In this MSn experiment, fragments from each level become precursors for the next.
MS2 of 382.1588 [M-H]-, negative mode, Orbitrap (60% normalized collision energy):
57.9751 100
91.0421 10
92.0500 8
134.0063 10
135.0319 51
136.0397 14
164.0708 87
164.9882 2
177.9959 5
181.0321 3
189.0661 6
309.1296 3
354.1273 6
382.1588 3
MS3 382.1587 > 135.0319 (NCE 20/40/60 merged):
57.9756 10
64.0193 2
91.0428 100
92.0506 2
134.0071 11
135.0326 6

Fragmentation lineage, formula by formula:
C21H24N3O2S- -(C14H19N2S)-> C7H5NO2-
FORMULA: C21H25N3O2S
SMILES: c1ccccc1CN1CCN(C(=S)Nc2ccc(C(=O)OCC)cc2)CC1
